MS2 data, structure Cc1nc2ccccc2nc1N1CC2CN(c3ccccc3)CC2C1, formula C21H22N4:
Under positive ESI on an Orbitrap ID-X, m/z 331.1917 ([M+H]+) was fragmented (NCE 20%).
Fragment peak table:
strong (>30%): 331.1913
medium (5-30%): 187.1227
weak (<5%): 145.0756 120.0804
